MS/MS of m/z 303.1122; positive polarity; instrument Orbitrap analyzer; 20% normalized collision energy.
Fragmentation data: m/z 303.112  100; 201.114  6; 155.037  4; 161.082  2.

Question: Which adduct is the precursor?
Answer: [M+H]+
Question: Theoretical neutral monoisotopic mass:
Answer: 302.1047
Question: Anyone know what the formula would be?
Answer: C14H15ClN6
Question: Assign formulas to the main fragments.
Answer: 201.114 C11H13N4+; 155.037 C7H8ClN2+
Question: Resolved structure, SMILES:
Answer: Cc1cc(N2CC(Cn3cc(Cl)cn3)C2)n2nccc2n1
